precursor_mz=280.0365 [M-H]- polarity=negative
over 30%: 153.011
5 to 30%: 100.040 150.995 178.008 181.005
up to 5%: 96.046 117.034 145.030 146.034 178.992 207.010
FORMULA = C13H12ClNO4
PRECURSOR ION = C13H11ClNO4-
FRAGMENTS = 181.005 C9H6ClO2-, 178.008 C9H5ClNO-, 153.011 C8H6ClO-, 150.995 C8H4ClO-, 100.040 C4H6NO2-
SMILES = O=C(NC1(C(=O)O)CC1)C1Cc2cc(Cl)ccc2O1
INSTRUMENT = Bruker timsTOF Pro 2
COLLISION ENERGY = 40 eV
CCS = 231.3
